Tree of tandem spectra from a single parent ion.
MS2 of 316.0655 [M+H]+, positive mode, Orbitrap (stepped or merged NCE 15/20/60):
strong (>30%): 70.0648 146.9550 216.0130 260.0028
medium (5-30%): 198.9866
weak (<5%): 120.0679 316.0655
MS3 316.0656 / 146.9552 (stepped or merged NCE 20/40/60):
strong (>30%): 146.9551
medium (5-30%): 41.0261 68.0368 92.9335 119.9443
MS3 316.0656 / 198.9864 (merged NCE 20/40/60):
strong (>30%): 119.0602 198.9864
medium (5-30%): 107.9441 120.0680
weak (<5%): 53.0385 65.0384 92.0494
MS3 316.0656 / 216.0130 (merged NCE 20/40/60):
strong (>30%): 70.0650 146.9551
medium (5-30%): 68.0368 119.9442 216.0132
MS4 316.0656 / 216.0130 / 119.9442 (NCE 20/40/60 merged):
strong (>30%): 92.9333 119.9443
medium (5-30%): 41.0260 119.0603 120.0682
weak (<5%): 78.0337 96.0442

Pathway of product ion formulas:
C12H19BrN3O2+, minus C9H15NO2 gives C3H4BrN2+
C12H19BrN3O2+, minus C5H11NO2 gives C7H8BrN2+
C12H19BrN3O2+, minus C5H8O2 gives C7H11BrN3+
Formula: C12H18BrN3O2
Smiles: CC(C)(C)OC(=O)N1CCCC1c1ncc(Br)[nH]1
